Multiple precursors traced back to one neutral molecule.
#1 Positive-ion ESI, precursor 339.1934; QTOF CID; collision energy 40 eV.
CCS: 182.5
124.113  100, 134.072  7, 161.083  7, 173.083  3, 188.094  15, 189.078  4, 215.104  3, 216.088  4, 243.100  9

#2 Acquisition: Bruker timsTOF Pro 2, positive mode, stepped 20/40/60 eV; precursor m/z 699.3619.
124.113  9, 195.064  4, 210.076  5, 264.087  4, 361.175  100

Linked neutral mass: 338.1861 from 339.1934 as [M+H]+; 338.1863 from 699.3619 as [2M+Na]+
Formula: C18H22N6O
Product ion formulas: from the [M+H]+ precursor, 243.100 C11H11N6O+, 216.088 C10H10N5O+, 188.094 C9H10N5+, 134.072 C7H8N3+, 124.113 C8H14N+
Structure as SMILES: Cc1cc(C)n2ncc(-c3noc(C4CCN4C4CCCC4)n3)c2n1
